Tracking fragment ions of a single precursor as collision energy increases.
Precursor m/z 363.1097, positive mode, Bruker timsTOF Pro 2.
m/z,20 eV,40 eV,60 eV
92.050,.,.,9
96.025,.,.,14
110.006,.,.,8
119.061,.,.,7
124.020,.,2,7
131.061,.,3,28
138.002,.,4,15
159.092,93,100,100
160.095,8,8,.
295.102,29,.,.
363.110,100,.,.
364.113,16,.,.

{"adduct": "[M+H]+", "fragments": "138.002 C6H4NOS+", "formula": "C17H16F2N4OS", "smiles": "O=C(NCCCc1nc2ccccc2[nH]1)c1cccnc1SC(F)F"}
